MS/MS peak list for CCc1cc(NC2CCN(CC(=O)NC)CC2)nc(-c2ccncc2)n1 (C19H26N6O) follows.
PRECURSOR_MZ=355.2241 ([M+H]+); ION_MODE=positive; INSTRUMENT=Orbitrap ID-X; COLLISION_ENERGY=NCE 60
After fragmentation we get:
MZ|RelativeIntensity
96.0807|100
44.0495|27
84.0807|24
201.1136|18
253.1449|15
55.0542|13
101.0709|12
124.0757|8
42.0339|6
56.0495|6
69.0698|5
94.0651|4
200.1183|2
68.0494|2
